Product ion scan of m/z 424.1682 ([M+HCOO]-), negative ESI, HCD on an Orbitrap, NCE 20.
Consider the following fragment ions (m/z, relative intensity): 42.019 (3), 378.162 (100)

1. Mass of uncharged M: 379.1696
2. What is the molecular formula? C22H22FN3O2
3. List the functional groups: amide, benzene ring, imidazole, aryl fluoride
4. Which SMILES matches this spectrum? O=C(CCCc1ccc2[nH]c(=O)[nH]c2c1)N1CC2(CCC2)c2c(F)cccc21
